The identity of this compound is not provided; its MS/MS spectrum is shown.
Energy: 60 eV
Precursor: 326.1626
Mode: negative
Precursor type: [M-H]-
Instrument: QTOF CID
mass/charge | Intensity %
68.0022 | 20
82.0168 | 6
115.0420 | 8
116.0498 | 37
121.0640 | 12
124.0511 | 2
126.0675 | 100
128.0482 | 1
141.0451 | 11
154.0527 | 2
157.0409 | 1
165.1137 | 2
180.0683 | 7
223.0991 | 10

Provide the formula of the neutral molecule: C17H21N5O2
Molecular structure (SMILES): CN(C)Cc1nc(C(C)(C)NC(=O)c2cc3ccccc3[nH]2)no1
Compound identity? N-(2-{5-[(dimethylamino)methyl]-1,2,4-oxadiazol-3-yl}propan-2-yl)-1H-indole-2-carboxamide
